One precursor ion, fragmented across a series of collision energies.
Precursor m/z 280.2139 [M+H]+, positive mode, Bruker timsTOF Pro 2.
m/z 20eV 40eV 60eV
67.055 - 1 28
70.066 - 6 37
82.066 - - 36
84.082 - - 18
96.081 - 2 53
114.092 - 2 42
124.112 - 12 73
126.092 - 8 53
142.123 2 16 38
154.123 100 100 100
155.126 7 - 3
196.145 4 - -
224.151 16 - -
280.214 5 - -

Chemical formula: C14H25N5O. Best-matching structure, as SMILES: C(c1nnnn1C(C)(C)C)N1CC(C)OC2(CCC2)C1.
